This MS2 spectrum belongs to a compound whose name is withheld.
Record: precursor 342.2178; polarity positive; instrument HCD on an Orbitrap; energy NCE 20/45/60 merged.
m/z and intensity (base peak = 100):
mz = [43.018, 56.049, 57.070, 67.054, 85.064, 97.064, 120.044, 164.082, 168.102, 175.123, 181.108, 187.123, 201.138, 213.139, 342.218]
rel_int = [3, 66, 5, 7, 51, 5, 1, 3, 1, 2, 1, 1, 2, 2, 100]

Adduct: [M+H]+
Formula: C20H27N3O2
Smiles: CC(C)(C)c1nc2ccccc2n1C1CN(C(=O)C2CCCCO2)C1
Name: 2-tert-butyl-1-[1-(oxane-2-carbonyl)azetidin-3-yl]-1H-1,3-benzodiazole
